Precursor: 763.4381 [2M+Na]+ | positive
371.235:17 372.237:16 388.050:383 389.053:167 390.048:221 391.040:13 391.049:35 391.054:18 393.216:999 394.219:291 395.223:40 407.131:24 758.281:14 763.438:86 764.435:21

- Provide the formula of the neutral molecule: C22H30N2O3
- Equivalents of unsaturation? 9
- MS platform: Bruker timsTOF Pro 2
- Collision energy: 20 eV
- CCS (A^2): 277.5
